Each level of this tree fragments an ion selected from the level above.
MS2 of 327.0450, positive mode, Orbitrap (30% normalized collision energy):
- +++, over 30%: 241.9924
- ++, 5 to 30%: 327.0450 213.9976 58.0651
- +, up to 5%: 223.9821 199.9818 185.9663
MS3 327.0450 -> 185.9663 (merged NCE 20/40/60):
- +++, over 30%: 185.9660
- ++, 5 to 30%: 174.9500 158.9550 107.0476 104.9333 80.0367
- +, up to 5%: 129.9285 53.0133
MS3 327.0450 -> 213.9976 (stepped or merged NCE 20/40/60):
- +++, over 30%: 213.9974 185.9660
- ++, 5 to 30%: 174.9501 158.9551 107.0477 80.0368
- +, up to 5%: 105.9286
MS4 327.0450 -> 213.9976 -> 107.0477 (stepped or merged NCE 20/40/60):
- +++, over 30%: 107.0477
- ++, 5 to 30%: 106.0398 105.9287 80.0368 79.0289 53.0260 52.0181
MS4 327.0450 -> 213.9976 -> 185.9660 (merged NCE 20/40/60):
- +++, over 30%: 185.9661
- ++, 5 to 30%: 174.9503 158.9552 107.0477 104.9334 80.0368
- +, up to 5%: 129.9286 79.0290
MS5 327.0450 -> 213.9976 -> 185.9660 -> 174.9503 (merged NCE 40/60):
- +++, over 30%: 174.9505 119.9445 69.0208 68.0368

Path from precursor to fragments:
C12H16BrN4O2+ -(C7H11NO2)-> C5H5BrN3+
C12H16BrN4O2+ -(C5H7NO2)-> C7H9BrN3+ -(C2H4Br)-> C5H5N3+
C12H16BrN4O2+ -(C5H7NO2)-> C7H9BrN3+ -(C2H4)-> C5H5BrN3+
What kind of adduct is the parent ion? [M+H]+. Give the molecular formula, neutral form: C12H15BrN4O2. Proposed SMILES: O=C(NC1CC1)C1CN(c2ncc(Br)cn2)CCO1.
